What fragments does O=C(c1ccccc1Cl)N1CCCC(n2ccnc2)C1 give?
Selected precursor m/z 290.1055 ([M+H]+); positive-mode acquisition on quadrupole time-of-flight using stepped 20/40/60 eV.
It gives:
75.023 6 C6H3+
111.000 41 C6H4Cl+
138.995 100 C7H4ClO+
222.069 38 C12H13ClNO+
290.106 23 C15H17ClN3O+
Ion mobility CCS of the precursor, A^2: 161.4
